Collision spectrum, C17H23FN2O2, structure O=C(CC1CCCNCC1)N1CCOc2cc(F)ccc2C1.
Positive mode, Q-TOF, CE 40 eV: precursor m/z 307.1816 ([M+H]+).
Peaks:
strong (>30%): 96.081 [C6H10N+] 140.108 [C8H14NO+] 168.083 [C9H11FNO+]
medium (5-30%): 79.055 95.086 [C7H11+] 98.097 [C6H12N+] 112.113 [C7H14N+] 122.097 [C8H12N+] 123.061 [C8H8F+] 123.081 151.056 [C9H8FO+] 166.123 194.062 [C10H9FNO2+]
weak (<5%): 97.066 [C6H9O+] 105.070 [C8H9+]
